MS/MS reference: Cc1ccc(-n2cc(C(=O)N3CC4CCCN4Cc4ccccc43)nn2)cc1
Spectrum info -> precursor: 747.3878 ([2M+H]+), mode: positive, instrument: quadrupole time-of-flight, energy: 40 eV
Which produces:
263.1182 6
346.1923 33
374.1983 100
CCS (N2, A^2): 274.6
